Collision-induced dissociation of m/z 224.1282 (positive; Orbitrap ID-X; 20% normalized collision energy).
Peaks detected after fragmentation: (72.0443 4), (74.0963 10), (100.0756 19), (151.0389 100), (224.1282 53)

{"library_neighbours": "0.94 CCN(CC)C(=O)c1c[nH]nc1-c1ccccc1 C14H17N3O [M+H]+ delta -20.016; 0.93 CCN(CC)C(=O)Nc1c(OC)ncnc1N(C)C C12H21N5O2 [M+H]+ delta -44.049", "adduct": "[M+H]+", "candidate_formulas": "C12H17NO3 (+0.4 ppm), C10H19F2NS (+1.3 ppm), C7H18ClN5O (+4.2 ppm), C9H18FNO4 (-4.8 ppm), C6H18N5O2P (+5.0 ppm)", "formula": "C12H17NO3", "fragments": "151.0389 C8H7O3+, 100.0756 C5H10NO+, 74.0963 C4H12N+, 72.0443 C3H6NO+", "neutral_losses": "C4H11N (diethylamine) to 151.0389", "name": "Ethamivan", "smiles": "CCN(CC)C(=O)c1ccc(O)c(OC)c1"}
